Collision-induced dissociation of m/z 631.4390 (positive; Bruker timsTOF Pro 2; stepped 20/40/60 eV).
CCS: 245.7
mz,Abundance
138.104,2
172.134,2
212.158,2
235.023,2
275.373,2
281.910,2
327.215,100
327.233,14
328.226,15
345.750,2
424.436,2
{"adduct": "[2M+Na]+", "neutral_mass": "304.2263", "formula": "C17H28N4O", "smiles": "CC(C)N(CC1CCC1)C(=O)NCc1cccnc1N(C)C"}
